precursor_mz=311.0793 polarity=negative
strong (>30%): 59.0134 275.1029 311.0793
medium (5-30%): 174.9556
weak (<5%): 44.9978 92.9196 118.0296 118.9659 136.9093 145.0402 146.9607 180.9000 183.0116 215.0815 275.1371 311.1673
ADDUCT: [M+Cl]-
NEUTRAL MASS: 276.1110
FORMULA: C14H16N2O4
PRECURSOR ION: C14H16ClN2O4-
CLASS: Organoheterocyclic compounds > Benzopyrans > 1-benzopyrans
GROUPS: amide, alcohol, nitrile, benzene ring
SMILES: CC(=O)N(O)C1c2cc(C#N)ccc2OC(C)(C)C1O
INSTRUMENT: Orbitrap ID-X
COLLISION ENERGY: NCE 15/20/30/60 merged
